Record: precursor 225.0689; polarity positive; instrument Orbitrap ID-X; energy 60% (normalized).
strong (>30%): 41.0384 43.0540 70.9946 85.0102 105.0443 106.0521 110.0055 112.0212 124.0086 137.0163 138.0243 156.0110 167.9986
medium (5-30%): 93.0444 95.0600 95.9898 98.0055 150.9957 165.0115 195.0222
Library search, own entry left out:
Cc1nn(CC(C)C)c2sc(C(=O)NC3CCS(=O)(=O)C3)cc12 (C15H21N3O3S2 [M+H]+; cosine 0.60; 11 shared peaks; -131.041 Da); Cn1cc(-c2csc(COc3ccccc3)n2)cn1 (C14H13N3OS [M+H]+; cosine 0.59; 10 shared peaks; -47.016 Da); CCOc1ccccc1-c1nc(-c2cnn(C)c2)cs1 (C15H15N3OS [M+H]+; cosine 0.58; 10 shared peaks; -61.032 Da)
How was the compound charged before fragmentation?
[M+H]+
Which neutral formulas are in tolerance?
C9H14ClFO3 (+0.3 ppm), C8H14FO4P (+1.1 ppm), C10H12N2O2S (-1.5 ppm), C7H10F2N2O4 (+3.4 ppm), C18H8 (-4.4 ppm); 8 CHNOPSFCl formulas within 5 ppm
Neutral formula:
C10H12N2O2S
Fragment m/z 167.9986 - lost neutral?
C4H9
Identify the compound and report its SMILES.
CC(C)c1nn(C)c2sc(C(=O)O)cc12
